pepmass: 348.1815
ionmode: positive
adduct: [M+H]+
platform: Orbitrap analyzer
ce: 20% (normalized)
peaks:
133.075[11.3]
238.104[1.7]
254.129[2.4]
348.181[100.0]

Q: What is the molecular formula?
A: C20H21N5O
Q: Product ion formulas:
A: 133.075 C8H9N2+
Q: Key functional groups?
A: amide, benzene ring, pyridine, pyrazole
Q: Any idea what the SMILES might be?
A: CN(C(=O)c1cc(-c2ccccc2)nn1C)C1CN(c2ccccn2)C1
